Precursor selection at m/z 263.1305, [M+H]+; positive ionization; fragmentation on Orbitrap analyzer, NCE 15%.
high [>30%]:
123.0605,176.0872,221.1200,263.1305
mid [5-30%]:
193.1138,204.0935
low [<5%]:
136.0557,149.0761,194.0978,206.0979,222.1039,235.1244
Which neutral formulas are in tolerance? C13H15FN4O (+0.9 ppm), C15H19ClN2 (-1.7 ppm), C13H23FS2 (+2.7 ppm), C10H16F2N4O2 (-3.5 ppm); 6 CHNOPSFCl formulas within 5 ppm. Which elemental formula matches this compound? C13H15FN4O. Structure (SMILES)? CC(=O)NCc1cn(Cc2cc(C)ccc2F)nn1.
